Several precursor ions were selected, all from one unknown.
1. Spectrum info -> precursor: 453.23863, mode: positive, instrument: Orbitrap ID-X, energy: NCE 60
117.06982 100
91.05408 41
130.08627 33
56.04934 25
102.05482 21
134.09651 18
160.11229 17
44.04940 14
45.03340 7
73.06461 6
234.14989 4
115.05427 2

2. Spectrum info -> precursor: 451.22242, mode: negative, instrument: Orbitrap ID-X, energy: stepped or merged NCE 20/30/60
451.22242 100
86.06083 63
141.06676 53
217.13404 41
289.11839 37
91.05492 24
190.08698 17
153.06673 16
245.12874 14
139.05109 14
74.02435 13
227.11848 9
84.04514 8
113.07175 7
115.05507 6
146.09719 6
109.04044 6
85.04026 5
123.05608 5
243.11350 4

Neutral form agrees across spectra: 452.2314 from 453.23863 as [M+H]+; 452.2297 from 451.22242 as [M-H]-.
1. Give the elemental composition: C26H32N2O5
2. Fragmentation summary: from the [M-H]- precursor, 289.11839 C15H17N2O4-, 217.13404 C13H17N2O-, 141.06676 C6H9N2O2-, 91.05492 C7H7-, 86.06083 C4H8NO-
3. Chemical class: Peptoid-peptide hybrids
4. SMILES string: CCOC(=O)C(CCc1ccccc1)NC(C)C(=O)N(CC(=O)O)C1Cc2ccccc2C1
5. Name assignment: Delapril
